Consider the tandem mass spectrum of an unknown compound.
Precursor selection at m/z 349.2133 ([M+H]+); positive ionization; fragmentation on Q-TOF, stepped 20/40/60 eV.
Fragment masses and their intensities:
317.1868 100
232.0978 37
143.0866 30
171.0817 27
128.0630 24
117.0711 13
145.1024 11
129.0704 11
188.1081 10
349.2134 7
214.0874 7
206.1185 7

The [M+H]+ assignment implies a neutral mass of 349.2133 - 1.0073 = 348.2060 Da.
Within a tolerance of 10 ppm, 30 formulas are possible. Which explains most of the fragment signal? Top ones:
C19H28N2O4 +3.2 ppm, 97%
C9H26F2N8O4 +4.4 ppm, 78%
C12H25FN8O3 +7.6 ppm, 61%
Assigned: C19H28N2O4; ppm error +3.2; rings + double bonds 7.
Identify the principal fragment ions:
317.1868 C18H25N2O3+, loss of methanol (CH4O)
232.0978 C13H14NO3+, loss of C6H15NO
171.0817 C12H11O+, loss of C7H18N2O3
145.1024 C11H13+, loss of C8H16N2O4
143.0866 C11H11+, loss of C8H18N2O4
128.0630 C10H8+, loss of C9H21N2O4
117.0711 C9H9+, loss of C10H20N2O4
The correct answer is 2-{1-[(2-methoxy-2-methylbutyl)carbamoyl]piperidin-4-yl}benzoic acid, C19H28N2O4, SMILES c1ccc(C2CCN(C(=O)NCC(C)(CC)OC)CC2)c(C(=O)O)c1.
